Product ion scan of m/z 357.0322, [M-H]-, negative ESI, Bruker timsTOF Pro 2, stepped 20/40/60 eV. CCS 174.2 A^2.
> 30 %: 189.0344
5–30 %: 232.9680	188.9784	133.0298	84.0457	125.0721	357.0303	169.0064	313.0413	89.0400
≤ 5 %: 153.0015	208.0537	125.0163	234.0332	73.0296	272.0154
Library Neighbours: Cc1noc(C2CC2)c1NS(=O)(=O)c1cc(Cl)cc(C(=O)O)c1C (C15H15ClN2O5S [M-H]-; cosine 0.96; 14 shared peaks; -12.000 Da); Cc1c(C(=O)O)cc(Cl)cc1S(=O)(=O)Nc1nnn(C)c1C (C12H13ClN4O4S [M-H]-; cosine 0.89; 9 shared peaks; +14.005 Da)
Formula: C14H15ClN2O5S
Precursor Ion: C14H14ClN2O5S-
Fragments: 232.9680 C8H6ClO4S-; 188.9784 C7H6ClO2S-; 133.0298 C8H5O2-
Smiles: CCc1onc(C)c1NS(=O)(=O)c1cc(Cl)cc(C(=O)O)c1C
